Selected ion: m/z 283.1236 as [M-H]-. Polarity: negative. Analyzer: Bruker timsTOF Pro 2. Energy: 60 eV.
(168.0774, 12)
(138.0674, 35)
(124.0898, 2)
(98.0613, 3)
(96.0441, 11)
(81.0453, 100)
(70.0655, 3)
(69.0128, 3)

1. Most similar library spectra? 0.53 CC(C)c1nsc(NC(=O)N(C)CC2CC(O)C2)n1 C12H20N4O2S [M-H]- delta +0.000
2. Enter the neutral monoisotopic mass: 284.1307
3. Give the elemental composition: C12H20N4O2S
4. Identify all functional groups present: urea
5. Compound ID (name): 1-methyl-3-[5-(2-methylpropyl)-1,3,4-thiadiazol-2-yl]-1-(oxolan-3-yl)urea
6. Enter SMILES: CC(C)Cc1nnc(NC(=O)N(C)C2CCOC2)s1
